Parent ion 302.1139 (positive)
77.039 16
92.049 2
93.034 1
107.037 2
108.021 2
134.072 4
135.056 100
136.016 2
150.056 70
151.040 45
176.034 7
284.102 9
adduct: [M+H]+
candidate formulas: C15H21ClFNS (-0.3 ppm), C15H15N3O4 (+1.2 ppm), C9H20ClN3O6 (+8.5 ppm), C10H21F2N3OS2 (-9.3 ppm); 39 CHNOPSFCl formulas within 10 ppm
formula: C15H15N3O4
fragments: 284.102 C15H14N3O3+; 151.040 C8H7O3+; 150.056 C8H8NO2+; 135.056 C7H7N2O+; 77.039 C6H5+
smiles: C1CC1c1cc(C(=O)Nc2ccc(C(=O)O)c(OC)c2)n[nH]1
name: 4-(5-cyclopropyl-1H-pyrazole-3-amido)-2-methoxybenzoic acid
instrument: Bruker timsTOF Pro 2
collision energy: 40 eV
ccs: 173.8
